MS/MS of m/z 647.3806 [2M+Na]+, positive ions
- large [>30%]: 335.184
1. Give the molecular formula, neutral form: C18H24N4O
2. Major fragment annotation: 335.184 C18H24N4NaO+
3. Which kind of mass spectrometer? Bruker timsTOF Pro 2
4. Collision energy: 20 eV
5. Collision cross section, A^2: 257.3
